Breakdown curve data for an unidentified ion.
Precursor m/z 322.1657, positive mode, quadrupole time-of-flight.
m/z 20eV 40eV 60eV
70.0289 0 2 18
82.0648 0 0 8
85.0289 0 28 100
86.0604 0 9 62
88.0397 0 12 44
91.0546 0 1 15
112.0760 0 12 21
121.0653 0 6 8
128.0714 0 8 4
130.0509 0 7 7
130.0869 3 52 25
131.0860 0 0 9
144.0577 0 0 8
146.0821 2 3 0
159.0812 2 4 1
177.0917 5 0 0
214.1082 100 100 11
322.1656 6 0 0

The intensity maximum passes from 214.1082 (C10H16NO4+) at low energy to 85.0289 (C4H5O2+) at high energy.
1. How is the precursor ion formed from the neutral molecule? [M+H]+
2. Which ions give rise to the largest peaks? 214.1082 C10H16NO4+; 130.0869 C6H12NO2+; 112.0760 C6H10NO+; 91.0546 C7H7+; 88.0397 C3H6NO2+; 86.0604 C4H8NO+; 85.0289 C4H5O2+; 70.0289 C3H4NO+
3. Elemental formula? C17H23NO5
4. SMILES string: Cc1ccccc1OCCCC(=O)N1CCOC(CC(=O)O)C1
5. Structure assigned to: 2-{4-[4-(2-methylphenoxy)butanoyl]morpholin-2-yl}acetic acid
